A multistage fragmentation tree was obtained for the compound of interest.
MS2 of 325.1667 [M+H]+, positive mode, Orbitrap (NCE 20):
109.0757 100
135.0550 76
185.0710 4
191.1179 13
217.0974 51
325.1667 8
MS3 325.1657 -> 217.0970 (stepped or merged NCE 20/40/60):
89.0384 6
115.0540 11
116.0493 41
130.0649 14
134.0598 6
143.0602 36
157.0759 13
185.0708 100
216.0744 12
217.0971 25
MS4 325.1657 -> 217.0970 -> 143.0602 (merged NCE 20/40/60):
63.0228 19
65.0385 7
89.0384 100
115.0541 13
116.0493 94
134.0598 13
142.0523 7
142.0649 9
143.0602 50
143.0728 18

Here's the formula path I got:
C18H21N4O2+ -(C6H8N2)-> C12H13N2O2+ -(C3H6O2)-> C9H7N2+
Question: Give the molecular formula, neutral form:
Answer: C18H20N4O2
Question: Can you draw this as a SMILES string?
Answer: COCCn1cc(NC(=O)NCc2ccccn2)c2ccccc21
